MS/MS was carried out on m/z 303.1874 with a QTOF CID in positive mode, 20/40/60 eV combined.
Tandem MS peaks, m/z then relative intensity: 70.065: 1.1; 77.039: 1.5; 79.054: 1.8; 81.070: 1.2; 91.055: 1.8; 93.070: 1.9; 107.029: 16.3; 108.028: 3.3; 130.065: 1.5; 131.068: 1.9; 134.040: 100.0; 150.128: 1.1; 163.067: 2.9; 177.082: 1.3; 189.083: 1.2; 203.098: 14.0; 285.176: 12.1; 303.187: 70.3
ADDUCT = [M+H]+
FORMULA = C18H23FN2O
SMILES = N#Cc1cc(CN2CCCC2C2CCCCC2O)ccc1F
